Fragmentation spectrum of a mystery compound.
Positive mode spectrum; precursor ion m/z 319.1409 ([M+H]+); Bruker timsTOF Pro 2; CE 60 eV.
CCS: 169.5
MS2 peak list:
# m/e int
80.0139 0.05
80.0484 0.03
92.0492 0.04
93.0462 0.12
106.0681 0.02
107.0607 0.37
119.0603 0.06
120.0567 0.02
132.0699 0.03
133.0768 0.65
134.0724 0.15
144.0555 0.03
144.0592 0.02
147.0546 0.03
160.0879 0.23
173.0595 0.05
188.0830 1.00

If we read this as [M+H]+, the neutral should be 319.1409 - 1.0073 = 318.1336 Da.
Neutral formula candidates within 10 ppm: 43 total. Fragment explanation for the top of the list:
C16H14N8 -1.6 ppm, 95%
C15H18N4O4 +2.6 ppm, 99%
C13H15FN8O -5.2 ppm, 95%
C9H19N8O3P +5.8 ppm, 97%
C15H19ClN6 -7.4 ppm, 95%
With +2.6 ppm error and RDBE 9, C15H18N4O4 fits the fragments better than the alternatives.
Fragment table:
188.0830 C10H10N3O+, loss of C5H9NO3
160.0879 C9H10N3+, loss of C6H9NO4
80.0139 C4H2NO+, loss of C11H17N3O3
Substructure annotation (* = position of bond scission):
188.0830 *C(=O)c1c(C)nn2c(C)cc(C)nc12
160.0879 *c1c(C)nn2c(C)cc(C)nc12
Pretty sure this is 4-{2,5,7-trimethylpyrazolo[1,5-a]pyrimidine-3-carbonyl}morpholine-2-carboxylic acid, C15H18N4O4, SMILES Cc1cc(C)n2nc(C)c(C(=O)N3CCOC(C(=O)O)C3)c2n1.
